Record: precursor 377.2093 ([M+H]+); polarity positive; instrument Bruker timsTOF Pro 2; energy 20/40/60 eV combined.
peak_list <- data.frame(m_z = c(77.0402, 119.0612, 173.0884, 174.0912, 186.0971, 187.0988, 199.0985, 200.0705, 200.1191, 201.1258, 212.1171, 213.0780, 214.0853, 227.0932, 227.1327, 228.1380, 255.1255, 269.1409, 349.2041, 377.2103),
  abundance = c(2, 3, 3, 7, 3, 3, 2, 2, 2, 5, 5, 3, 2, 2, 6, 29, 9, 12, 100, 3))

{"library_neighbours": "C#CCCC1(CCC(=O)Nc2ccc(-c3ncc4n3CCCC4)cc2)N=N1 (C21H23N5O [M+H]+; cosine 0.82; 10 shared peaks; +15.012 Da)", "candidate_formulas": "C18H33O6P (+1.5 ppm), C10H27ClF2N10O (-1.5 ppm), C21H24N6O (+2.3 ppm), C13H25F5N6O (+2.7 ppm); 58 CHNOPSFCl formulas within 10 ppm", "formula": "C21H24N6O", "neutral_losses": "N2 (nitrogen) to 349.2041", "rdbe": "13", "smiles": "C1CCCn2c(nnc2-c2cccc(NC(=O)CCC3(CCC#C)N=N3)c2)C1"}
